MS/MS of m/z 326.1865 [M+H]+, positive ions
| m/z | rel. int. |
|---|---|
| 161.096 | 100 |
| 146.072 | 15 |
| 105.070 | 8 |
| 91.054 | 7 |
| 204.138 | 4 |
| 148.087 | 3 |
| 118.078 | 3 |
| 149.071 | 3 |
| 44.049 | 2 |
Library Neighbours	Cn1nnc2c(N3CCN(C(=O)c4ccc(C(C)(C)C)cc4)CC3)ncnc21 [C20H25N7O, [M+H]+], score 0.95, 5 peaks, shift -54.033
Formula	C19H23N3O2
Instrument	Orbitrap ID-X
Collision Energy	NCE 60
